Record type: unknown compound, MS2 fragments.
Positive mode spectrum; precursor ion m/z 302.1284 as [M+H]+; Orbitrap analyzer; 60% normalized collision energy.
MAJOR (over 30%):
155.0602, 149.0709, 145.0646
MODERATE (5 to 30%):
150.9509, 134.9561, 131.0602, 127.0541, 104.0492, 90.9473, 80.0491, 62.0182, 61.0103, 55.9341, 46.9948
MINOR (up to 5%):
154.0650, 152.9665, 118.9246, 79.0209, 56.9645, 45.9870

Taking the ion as [M+H]+, the neutral mass is 302.1284 - 1.0073 = 301.1211 Da.
How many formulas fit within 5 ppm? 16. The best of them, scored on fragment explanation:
C9H13F2N9O 0.0 ppm, 77%
C11H19N5O3S +0.9 ppm, 59%
C19H15N3O -1.3 ppm, 77%
C12H12FN9 +3.8 ppm, 39%
C9H24N3O4PS -4.6 ppm, 36%
Equal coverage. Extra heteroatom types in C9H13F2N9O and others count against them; C19H15N3O stands (-1.3 ppm, RDBE 14).
Reading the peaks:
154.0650 C11H8N+, loss of C8H8N2O
149.0709 C8H9N2O+, loss of C11H7N
131.0602 C8H7N2+, loss of C11H9NO
127.0541 C10H7+, loss of C9H9N3O
104.0492 C7H6N+, loss of C12H10N2O
Fragment-to-structure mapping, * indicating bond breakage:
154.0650 *N=Cc1ccc2ccccc2c1
149.0709 *n1c(C)cc(C)c(C#N)c1=O
127.0541 *c1ccc2ccccc2c1
Hence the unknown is Cc1cc(C)n(N=Cc2ccc3ccccc3c2)c(=O)c1C#N, corresponding to C19H15N3O.
